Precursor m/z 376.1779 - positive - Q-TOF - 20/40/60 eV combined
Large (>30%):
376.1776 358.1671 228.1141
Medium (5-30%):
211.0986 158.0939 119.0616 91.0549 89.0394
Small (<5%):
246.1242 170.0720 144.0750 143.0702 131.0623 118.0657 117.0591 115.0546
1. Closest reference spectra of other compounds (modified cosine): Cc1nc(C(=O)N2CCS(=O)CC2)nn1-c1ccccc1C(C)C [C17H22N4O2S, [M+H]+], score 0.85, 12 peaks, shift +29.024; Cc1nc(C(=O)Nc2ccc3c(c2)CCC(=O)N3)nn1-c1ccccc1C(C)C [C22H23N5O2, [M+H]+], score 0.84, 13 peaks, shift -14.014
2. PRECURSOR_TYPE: [M+H]+
3. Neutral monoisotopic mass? 375.1695
4. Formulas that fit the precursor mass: C21H21N5O2 (+2.9 ppm), C12H24F3N5O5 (-6.2 ppm), C13H28F2N3O5P (-7.6 ppm), C12H28F2N5O2PS (+9.8 ppm), C16H32Cl2FNO3 (-9.9 ppm); 73 CHNOPSFCl formulas within 10 ppm
5. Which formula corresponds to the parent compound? C21H21N5O2
6. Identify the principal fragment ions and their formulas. 358.1671 C21H20N5O+; 228.1141 C13H14N3O+; 211.0986 C12H11N4+; 119.0616 C7H7N2+; 118.0657 C8H8N+; 117.0591 C8H7N+; 91.0549 C7H7+; 89.0394 C7H5+
7. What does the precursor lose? H2O (water) to 358.1671
8. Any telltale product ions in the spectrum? 91.0549 = benzyl/tropylium
9. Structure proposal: Cc1nc(C(=O)Nc2cccc3c2C(=O)NC3)nn1-c1ccccc1C(C)C
